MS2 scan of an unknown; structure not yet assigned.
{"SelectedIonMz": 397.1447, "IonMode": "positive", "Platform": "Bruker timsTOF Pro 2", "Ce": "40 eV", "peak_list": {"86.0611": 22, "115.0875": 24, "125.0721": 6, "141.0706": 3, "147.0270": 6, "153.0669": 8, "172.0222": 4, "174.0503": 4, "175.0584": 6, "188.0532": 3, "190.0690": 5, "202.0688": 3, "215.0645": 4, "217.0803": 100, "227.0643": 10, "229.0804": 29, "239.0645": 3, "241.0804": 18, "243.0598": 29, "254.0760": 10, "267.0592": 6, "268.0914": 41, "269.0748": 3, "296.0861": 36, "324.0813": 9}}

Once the [M+H]+ adduct is accounted for, M = 397.1447 - 1.0073 = 396.1374 Da.
Only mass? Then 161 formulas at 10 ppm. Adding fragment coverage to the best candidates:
C14H23F2N4O5P 0.0 ppm, 100%
C15H23ClF2N4O4 -0.4 ppm, 100%
C10H22FN10O2PS +1.2 ppm, 100%
C19H20N6O2S +1.5 ppm, 100%
Fragment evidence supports C19H20N6O2S and C14H23F2N4O5P equally; accepted formula C19H20N6O2S at +1.5 ppm with RDBE 13.
Which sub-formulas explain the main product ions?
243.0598 C13H11N2OS+, loss of C6H10N4O
227.0643 C13H11N2S+, loss of C6H10N4O2
217.0803 C12H13N2S+, loss of C7H8N4O2
215.0645 C12H11N2S+, loss of C7H10N4O2
188.0532 C11H10NS+, loss of C8H11N5O2
172.0222 C10H6NS+, loss of C9H15N5O2
86.0611 C4H8NO+, loss of C15H13N5OS
Putative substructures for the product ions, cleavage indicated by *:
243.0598 *C(=O)Nc1nc(-c2ccc3c(c2)CCC3)cs1
217.0803 *Nc1nc(-c2ccc3c(c2)CCC3)cs1
215.0645 *Nc1nc(-c2ccc3c(c2)CCC3)cs1
86.0611 *CC(=O)N(C)C
Record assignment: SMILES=CN(C)C(=O)Cn1cc(C(=O)Nc2nc(-c3ccc4c(c3)CCC4)cs2)nn1; formula=C19H20N6O2S
